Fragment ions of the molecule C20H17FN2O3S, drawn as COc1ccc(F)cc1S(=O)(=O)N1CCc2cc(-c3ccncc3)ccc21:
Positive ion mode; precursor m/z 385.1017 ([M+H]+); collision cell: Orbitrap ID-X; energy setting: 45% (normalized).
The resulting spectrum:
# over 30%
169.0886; 195.0917; 196.0994
# 5 to 30%
184.0757
